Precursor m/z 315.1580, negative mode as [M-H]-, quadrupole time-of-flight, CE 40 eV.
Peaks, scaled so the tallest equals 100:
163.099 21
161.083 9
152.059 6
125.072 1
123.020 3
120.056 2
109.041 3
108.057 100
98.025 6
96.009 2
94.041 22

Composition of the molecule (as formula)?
C15H20N6O2
Substructure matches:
aniline nitrogen, urea, piperazine, pyrimidine
What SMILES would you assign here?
CCc1noc(C)c1NC(=O)N1CCN(c2ncccn2)CC1
